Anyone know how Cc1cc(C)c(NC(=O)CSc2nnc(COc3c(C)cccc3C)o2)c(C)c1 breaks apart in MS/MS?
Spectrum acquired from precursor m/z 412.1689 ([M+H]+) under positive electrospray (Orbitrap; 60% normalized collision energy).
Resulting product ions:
134.096	100
121.064	29
174.091	27
135.104	19
166.068	13
146.096	12
135.080	10
122.096	9
160.075	8
161.083	7
177.115	7
91.054	6
162.091	6
105.069	6
120.080	5
148.112	5
